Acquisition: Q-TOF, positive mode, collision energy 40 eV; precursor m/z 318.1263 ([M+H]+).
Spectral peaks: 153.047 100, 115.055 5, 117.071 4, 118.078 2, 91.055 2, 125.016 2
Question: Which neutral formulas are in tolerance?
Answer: C18H20ClNO2 (+2.4 ppm), C12H22ClF2NO4 (-4.8 ppm), C9H24N3O5PS (+5.0 ppm), C11H17ClFN7O (+7.3 ppm), C10H17FN7O2P (+7.8 ppm); 49 CHNOPSFCl formulas within 10 ppm
Question: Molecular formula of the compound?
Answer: C18H20ClNO2
Question: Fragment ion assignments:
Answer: 153.047 C9H10Cl+, 117.071 C9H9+, 115.055 C9H7+
Question: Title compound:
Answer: (2R)-2-{[(4-chloro-2,6-dimethylphenyl)methyl]amino}-3-phenylpropanoic acid
Question: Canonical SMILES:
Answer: Cc1cc(Cl)cc(C)c1CNC(Cc1ccccc1)C(=O)O
